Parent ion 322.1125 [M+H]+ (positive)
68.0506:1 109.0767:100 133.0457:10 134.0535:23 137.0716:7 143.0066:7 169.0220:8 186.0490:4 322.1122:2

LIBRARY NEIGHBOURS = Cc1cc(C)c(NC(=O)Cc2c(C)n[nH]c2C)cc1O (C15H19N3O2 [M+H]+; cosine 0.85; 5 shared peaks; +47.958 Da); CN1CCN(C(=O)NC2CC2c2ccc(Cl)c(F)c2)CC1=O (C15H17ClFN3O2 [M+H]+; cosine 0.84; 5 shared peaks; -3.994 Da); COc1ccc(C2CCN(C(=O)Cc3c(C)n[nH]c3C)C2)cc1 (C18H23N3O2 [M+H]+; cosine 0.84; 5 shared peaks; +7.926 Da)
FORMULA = C16H17ClFN3O
FRAGMENTS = 169.0220 C9H7ClF+, 143.0066 C7H5ClF+, 137.0716 C7H9N2O+, 134.0535 C9H7F+, 133.0457 C9H6F+
GROUPS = amide, benzene ring, pyrazole, aryl fluoride, aryl chloride
SMILES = Cc1n[nH]c(C)c1CC(=O)NC1CC1c1ccc(Cl)c(F)c1
INSTRUMENT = Bruker timsTOF Pro 2
COLLISION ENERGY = 40 eV
CCS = 187.7
